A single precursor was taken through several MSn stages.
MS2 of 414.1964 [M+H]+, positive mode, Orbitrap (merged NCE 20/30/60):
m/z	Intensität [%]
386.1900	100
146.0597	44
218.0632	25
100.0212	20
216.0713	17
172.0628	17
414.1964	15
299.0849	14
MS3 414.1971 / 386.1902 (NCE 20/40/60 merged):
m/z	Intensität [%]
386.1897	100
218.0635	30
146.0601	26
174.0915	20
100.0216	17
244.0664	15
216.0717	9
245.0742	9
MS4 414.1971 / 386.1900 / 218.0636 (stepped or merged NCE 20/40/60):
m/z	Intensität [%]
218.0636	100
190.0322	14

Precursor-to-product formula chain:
C21H28N5O2S+, minus N2 gives C21H28N3O2S+
formula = C21H27N5O2S
smiles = CCOc1ccc(-n2nnc(-c3nc(C)c(C(=O)NCCC(C)C)s3)c2C)cc1
